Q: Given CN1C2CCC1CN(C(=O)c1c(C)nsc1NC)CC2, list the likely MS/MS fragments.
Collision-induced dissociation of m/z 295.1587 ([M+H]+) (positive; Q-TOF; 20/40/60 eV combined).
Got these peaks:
    295.1594:32 (C14H23N4OS+)
    167.1186:2 (C9H15N2O+)
    155.0282:31 (C6H7N2OS+)
    141.1392:100 (C8H17N2+)
    114.0018:3
    113.1081:7 (C6H13N2+)
    98.0965:6 (C6H12N+)
    96.0802:3 (C6H10N+)
    86.0064:3
    82.0291:5 (C4H4NO+)
Ion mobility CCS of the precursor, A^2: 166.8
